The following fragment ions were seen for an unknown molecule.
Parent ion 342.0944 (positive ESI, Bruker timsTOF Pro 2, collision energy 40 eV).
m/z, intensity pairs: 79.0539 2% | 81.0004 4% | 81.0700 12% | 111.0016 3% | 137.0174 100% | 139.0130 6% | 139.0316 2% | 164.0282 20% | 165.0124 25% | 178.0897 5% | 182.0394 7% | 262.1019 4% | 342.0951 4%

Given [M+H]+, one obtains M = 342.0944 - 1.0073 = 341.0871 Da.
formula_candidates=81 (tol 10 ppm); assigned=C14H19N3O3S2; error=+1.0 ppm; rdbe=7
Which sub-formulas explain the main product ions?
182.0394 C7H8N3OS+, loss of C7H12O2S
165.0124 C7H5N2OS+, loss of C7H15NO2S
164.0282 C7H6N3S+, loss of C7H14O3S
137.0174 C6H5N2S+, loss of C8H15NO3S
81.0700 C6H9+, loss of C8H11N3O3S2
Substructure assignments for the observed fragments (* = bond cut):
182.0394 *NC(=O)Cc1cn2ccsc2n1
165.0124 *C(=O)Cc1cn2ccsc2n1
137.0174 *Cc1cn2ccsc2n1
81.0700 *C1CCCC(*)C1
Everything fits CS(=O)(=O)C1CCCC(NC(=O)Cc2cn3ccsc3n2)C1, a C14H19N3O3S2 molecule.
